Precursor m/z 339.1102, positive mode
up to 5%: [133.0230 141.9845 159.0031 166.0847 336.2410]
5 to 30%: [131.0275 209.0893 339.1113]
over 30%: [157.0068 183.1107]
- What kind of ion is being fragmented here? [M+H]+
- Possible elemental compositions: C12H17F3N4O2S (+1.5 ppm), C10H20ClN6O3P (+1.8 ppm), C14H23FO4S2 (+2.2 ppm), C12H20FN2O6P (-4.1 ppm), C15H16F2N4OS (+4.8 ppm); 84 CHNOPSFCl formulas within 10 ppm
- What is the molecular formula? C12H17F3N4O2S
- Tentative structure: COc1cnc(NC(=O)NCC2CCN(CC(F)(F)F)C2)s1
- Instrument: Bruker timsTOF Pro 2
- Which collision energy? 20 eV
- Collision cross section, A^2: 170.8
